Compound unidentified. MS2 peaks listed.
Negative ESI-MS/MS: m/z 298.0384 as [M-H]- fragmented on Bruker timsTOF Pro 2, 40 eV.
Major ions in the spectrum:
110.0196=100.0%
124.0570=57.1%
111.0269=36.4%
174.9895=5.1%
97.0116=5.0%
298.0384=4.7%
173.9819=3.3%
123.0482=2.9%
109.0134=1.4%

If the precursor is [M-H]-, then M = 298.0384 + 1.0073 = 299.0457 Da.
Of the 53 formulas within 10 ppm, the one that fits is C13H14FNO2S2 (+2.3 ppm, RDBE 7).
So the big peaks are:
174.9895 C6H7O2S2-, loss of C7H6FN
124.0570 C7H7FN-, loss of C6H6O2S2
111.0269 C6H7S-, loss of C7H6FNO2S
110.0196 C6H6S-, loss of C7H7FNO2S
97.0116 C5H5S-, loss of C8H8FNO2S
The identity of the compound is Cc1cc(S(=O)(=O)Nc2cc(F)ccc2C)c(C)s1, formula C13H14FNO2S2.
